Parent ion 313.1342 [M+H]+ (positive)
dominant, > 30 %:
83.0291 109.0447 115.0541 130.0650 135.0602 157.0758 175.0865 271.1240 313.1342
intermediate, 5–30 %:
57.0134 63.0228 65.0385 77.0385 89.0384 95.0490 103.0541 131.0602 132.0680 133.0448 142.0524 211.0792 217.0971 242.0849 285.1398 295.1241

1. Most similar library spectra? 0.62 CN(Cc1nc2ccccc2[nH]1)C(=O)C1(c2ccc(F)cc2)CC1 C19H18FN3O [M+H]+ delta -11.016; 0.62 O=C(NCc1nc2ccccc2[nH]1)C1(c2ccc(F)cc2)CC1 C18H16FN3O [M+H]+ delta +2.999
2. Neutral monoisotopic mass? 312.1274
3. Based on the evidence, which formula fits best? C18H17FN2O2
4. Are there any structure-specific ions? 109.0447 = fluorobenzyl, 77.0385 = phenyl
5. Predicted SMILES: CC(=O)Nc1cccc(NC(=O)C2(c3ccc(F)cc3)CC2)c1
6. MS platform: Orbitrap ID-X, MSn scans merged into one pseudo-MS2
7. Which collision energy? stepped or merged NCE 20/30/40/60
